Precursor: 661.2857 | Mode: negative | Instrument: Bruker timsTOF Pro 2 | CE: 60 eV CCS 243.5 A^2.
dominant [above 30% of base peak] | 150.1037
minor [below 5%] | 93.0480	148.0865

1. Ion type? [2M-H]-
2. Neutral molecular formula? C16H21N5OS
3. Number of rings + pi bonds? 9
4. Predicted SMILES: O=C(Nc1nc(C2CCC2)cs1)N1CCC(c2ncc[nH]2)CC1
